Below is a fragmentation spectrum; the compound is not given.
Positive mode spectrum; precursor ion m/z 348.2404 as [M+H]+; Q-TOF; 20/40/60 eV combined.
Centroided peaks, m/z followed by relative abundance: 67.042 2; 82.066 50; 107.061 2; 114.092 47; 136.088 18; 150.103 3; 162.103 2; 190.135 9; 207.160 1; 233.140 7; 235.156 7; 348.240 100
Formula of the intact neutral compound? C18H29N5O2. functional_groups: amide; methoxy; tertiary amine; aniline nitrogen; piperidine; pyrrolidine; pyrimidine. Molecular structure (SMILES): COC1CC(C(=O)NC2CCN(c3cc(C)nc(C)n3)CC2)N(C)C1. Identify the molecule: (2S,4S)-N-[1-(2,6-dimethylpyrimidin-4-yl)piperidin-4-yl]-4-methoxy-1-methylpyrrolidine-2-carboxamide.
